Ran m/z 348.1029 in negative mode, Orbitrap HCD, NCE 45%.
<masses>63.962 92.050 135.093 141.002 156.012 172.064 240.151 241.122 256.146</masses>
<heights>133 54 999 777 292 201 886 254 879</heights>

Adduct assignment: [M-H]-. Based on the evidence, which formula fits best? C16H19N3O4S. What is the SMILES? Cc1[nH]c(C2CCN(S(=O)(=O)c3ccccc3)CC2)nc1C(=O)O.
